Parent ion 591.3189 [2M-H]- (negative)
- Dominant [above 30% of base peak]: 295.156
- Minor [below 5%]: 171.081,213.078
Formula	C17H20N4O
Fragments	295.156 C17H19N4O-, 213.078 C11H9N4O-
Groups	amide; benzene ring
Smiles	Cc1nc(-c2cccc(CNC(=O)C3CC3C3CC3)c2)n[nH]1
Instrument	Bruker timsTOF Pro 2
Collision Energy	20/40/60 eV combined
Ccs	241.9
